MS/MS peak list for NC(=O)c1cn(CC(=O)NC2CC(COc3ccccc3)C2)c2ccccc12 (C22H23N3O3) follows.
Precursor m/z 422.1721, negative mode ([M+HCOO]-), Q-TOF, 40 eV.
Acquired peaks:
m/e	Int. %
93.0346	100.0
130.0664	34.6
159.0559	8.8
171.0562	73.9
173.0719	15.8
242.0934	5.0
376.1681	2.8
CCS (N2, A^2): 201.2
